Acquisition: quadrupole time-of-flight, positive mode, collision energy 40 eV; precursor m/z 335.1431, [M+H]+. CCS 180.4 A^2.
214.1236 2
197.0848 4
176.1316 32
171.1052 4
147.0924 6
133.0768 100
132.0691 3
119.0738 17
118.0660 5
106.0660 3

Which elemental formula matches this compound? C17H22N2O3S
Main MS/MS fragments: 176.1316 C11H16N2+, 133.0768 C8H9N2+, 119.0738 C8H9N+
Structure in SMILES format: CCCN1Cc2cccc(NS(=O)(=O)c3cc(C)oc3C)c2C1
Compound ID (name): 2,5-dimethyl-N-(2-propyl-2,3-dihydro-1H-isoindol-4-yl)furan-3-sulfonamide
